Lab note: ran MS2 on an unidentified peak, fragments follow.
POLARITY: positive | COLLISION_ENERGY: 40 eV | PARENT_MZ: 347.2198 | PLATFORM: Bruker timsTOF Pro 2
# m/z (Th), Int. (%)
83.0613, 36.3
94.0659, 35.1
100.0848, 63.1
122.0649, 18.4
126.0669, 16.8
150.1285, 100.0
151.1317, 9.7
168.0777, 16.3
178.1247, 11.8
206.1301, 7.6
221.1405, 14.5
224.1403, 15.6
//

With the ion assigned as [M+H]+, the free molecule has mass 347.2198 - 1.0073 = 346.2125.
Mass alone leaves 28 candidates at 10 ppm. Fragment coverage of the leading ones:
C14H27FN6O3 -1.0 ppm, 67%
C17H26N6O2 +2.3 ppm, 70%
C15H31N4O3P -2.5 ppm, 67%
In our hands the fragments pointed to C17H26N6O2: +2.3 ppm, RDBE 8.
Peak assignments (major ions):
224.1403 C11H18N3O2+, loss of C6H9N3
206.1301 C11H16N3O+, loss of C6H11N3O
168.0777 C7H10N3O2+, loss of C10H17N3
126.0669 C5H8N3O+, loss of C12H19N3O
83.0613 C4H7N2+, loss of C13H20N4O2
Taken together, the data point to CC(=O)N(C)CCc1noc(C2CCc3nnn(CC(C)C)c3C2)n1 (C17H26N6O2).
